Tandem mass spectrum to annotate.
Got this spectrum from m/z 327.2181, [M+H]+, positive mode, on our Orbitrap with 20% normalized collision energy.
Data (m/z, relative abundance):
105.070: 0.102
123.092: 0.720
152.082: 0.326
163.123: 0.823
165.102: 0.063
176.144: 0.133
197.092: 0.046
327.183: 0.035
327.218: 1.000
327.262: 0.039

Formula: C19H26N4O
Smiles: Cc1n[nH]c(C)c1C(C)CC(=O)N1CCN(c2ccccc2)CC1
